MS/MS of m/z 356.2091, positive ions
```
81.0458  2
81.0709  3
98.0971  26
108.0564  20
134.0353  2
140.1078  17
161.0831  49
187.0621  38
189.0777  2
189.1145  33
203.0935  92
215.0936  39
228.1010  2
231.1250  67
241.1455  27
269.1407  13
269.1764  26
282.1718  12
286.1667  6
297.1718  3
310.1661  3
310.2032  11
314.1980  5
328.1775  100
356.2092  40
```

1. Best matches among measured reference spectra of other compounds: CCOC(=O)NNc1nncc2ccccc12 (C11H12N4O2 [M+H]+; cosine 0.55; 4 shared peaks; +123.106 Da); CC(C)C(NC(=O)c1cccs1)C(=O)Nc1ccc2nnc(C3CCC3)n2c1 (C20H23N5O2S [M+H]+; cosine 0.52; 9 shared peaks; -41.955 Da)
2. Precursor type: [M+H]+
3. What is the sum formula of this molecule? C19H25N5O2
4. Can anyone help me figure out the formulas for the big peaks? 328.1775 C17H22N5O2+, 231.1250 C12H15N4O+, 203.0935 C10H11N4O+
5. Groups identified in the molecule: amide, pyridine
6. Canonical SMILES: CC(=O)NC(C(=O)Nc1ccc2nnc(C3CCC3)n2c1)C1CCCC1
7. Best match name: N-{3-cyclobutyl-[1,2,4]triazolo[4,3-a]pyridin-6-yl}-2-cyclopentyl-2-acetamidoacetamide
8. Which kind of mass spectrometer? Bruker timsTOF Pro 2
9. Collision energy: 40 eV
10. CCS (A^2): 194.2
